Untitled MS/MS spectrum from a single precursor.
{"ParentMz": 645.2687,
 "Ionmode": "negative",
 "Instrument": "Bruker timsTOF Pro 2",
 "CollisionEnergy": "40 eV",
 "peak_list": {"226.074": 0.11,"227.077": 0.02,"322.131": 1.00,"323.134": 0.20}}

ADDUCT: [2M-H]-
FORMULA: C17H17N5O2
SMILES: O=c1[nH]c(NC2C=CC(CO)C2)nc2c1cnn2-c1ccccc1
NAME: 6-{[(1S,4R)-4-(hydroxymethyl)cyclopent-2-en-1-yl]amino}-1-phenyl-1H,4H,5H-pyrazolo[3,4-d]pyrimidin-4-one
